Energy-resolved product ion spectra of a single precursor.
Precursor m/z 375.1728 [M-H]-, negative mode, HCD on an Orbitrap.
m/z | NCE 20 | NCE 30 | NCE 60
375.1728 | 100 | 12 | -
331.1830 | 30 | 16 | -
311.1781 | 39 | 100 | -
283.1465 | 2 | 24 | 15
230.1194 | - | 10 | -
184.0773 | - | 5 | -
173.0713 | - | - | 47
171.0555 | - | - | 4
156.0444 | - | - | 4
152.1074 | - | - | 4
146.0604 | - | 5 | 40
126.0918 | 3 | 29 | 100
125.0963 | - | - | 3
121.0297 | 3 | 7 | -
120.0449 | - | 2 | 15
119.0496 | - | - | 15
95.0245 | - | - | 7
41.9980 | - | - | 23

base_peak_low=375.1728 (C20H24FN2O4-); base_peak_high=126.0918 (C7H12NO-)
Q: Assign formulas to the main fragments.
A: 331.1830 C19H24FN2O2-; 146.0604 C9H8NO-; 126.0918 C7H12NO-; 120.0449 C7H6NO-; 119.0496 C8H7O-; 41.9980 CNO-
Q: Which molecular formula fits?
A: C20H25FN2O4
Q: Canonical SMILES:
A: O=C(O)c1ccc(C(=O)N2CCC(NC(=O)C3CCCCC3)CC2)c(F)c1
